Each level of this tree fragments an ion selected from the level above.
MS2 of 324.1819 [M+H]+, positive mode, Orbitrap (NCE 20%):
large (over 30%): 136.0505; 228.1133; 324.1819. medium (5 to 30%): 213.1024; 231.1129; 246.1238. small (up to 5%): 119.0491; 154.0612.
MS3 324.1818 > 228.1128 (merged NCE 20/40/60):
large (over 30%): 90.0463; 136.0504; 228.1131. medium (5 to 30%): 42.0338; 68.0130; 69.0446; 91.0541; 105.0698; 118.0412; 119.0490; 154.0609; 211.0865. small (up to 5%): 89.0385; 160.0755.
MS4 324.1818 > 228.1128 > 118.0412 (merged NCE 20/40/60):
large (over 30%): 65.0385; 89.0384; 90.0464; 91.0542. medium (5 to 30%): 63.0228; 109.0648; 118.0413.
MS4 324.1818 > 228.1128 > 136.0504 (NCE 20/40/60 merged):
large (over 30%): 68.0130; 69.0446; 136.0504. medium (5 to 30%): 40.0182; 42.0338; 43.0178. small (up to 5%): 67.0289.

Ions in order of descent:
C18H22N5O+ -(C5H8N2)-> C13H14N3O+ -(C5H8N3)-> C8H6O+
C18H22N5O+ -(C5H8N2)-> C13H14N3O+ -(C7H8)-> C6H6N3O+
Formula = C18H21N5O
Smiles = Cc1cc(C)n(Cc2cccc(C(=O)Nc3c(C)n[nH]c3C)c2)n1
